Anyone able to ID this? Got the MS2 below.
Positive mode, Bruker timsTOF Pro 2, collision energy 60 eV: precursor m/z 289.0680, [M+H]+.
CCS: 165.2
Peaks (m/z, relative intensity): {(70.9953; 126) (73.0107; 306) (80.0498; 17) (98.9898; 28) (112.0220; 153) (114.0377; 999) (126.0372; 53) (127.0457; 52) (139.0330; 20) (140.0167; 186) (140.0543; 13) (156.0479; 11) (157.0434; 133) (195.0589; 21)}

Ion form [M+H]+; neutral M computed as 289.0680 - 1.0073 = 288.0607.
Accurate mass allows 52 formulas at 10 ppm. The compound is C11H16N2O3S2 (+1.7 ppm, 5 rings plus double bonds).
Fragments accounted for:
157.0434 C6H9N2OS+, loss of C5H8O2S
140.0167 C6H6NOS+, loss of C5H11NO2S
114.0377 C5H8NS+, loss of C6H9NO3S
112.0220 C5H6NS+, loss of C6H11NO3S
73.0107 C3H5S+, loss of C8H12N2O3S
70.9953 C3H3S+, loss of C8H14N2O3S
What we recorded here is 2,4-dimethyl-N-(3-methyl-1,1-dioxo-1lambda6-thiolan-3-yl)-1,3-thiazole-5-carboxamide, with formula C11H16N2O3S2 and SMILES Cc1nc(C)c(C(=O)NC2(C)CCS(=O)(=O)C2)s1.
